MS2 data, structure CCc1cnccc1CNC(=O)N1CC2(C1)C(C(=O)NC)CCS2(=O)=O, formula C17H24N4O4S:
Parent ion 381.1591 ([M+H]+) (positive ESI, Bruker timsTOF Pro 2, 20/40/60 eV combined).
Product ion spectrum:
{"peak_list": [[93.0578,5,"C6H7N+"],[94.0655,5,"C6H8N+"],[108.0447,10,"C6H6NO+"],[108.0811,4,"C7H10N+"],[119.0615,6,"C7H7N2+"],[120.0813,16,"C8H10N+"],[121.0883,14,"C8H11N+"],[122.0605,16,"C7H8NO+"],[123.0680,9],[135.0922,5,"C8H11N2+"],[136.0760,7,"C8H10NO+"],[137.0830,7],[139.0876,4,"C7H11N2O+"],[153.1025,8,"C8H13N2O+"],[154.1102,6,"C8H14N2O+"],[163.0870,96,"C9H11N2O+"],[202.0537,9,"C8H12NO3S+"],[219.0801,25],[245.0594,5],[381.1598,100,"C17H25N4O4S+"]]}
CCS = 189.3
